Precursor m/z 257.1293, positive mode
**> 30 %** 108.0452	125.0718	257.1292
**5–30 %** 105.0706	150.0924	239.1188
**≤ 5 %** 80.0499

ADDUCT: [M+H]+
CANDIDATE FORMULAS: C15H16N2O2 (+3.3 ppm), C14H21ClO2 (-3.8 ppm), C9H18F2N2O4 (-5.6 ppm), C10H17ClN6 (+6.6 ppm), C8H13FN8O (+9.3 ppm); 19 CHNOPSFCl formulas within 10 ppm
FORMULA: C15H16N2O2
FRAGMENTS: 125.0718 C6H9N2O+, 108.0452 C6H6NO+, 105.0706 C8H9+
SMILES: Cc1cccc(CC(=O)NCc2ncccc2O)c1
NAME: N-[(3-hydroxypyridin-2-yl)methyl]-2-(3-methylphenyl)acetamide
INSTRUMENT: Bruker timsTOF Pro 2
COLLISION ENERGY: 20 eV
